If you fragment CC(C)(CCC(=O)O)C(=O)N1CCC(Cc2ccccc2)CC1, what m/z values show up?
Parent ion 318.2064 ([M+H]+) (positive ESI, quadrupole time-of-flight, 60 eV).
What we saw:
W [below 5%] at m/z 129.070 [C10H9+] 105.070 [C8H9+].
M [5-30%] at m/z 117.070 [C9H9+] 131.086 [C10H11+] 176.144 [C12H18N+] 115.054 [C9H7+].
S [above 30% of base peak] at m/z 91.055 [C7H7+].
Collision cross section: 183.7
